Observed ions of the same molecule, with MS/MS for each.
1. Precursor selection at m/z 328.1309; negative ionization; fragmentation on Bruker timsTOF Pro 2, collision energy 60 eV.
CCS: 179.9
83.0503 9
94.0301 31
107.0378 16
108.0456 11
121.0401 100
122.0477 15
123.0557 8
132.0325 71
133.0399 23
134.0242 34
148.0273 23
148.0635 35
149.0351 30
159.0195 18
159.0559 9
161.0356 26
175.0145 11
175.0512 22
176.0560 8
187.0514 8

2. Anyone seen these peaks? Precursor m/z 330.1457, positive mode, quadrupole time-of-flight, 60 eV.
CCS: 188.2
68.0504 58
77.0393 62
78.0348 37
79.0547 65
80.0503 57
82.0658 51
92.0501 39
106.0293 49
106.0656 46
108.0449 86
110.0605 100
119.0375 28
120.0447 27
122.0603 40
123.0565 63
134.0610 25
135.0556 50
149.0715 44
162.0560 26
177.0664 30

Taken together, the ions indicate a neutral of 329.1382 from 328.1309 as [M-H]-, 329.1384 from 330.1457 as [M+H]+.
{"formula": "C17H19N3O4", "fragments": "from the [M-H]- precursor, 149.0351 C7H5N2O2-, 134.0242 C7H4NO2-, 132.0325 C7H4N2O-, 121.0401 C6H5N2O-, 94.0301 C5H4NO-", "smiles": "Cc1noc(C)c1CCC(=O)Nc1ccc2c(c1)NC(=O)C(C)O2"}
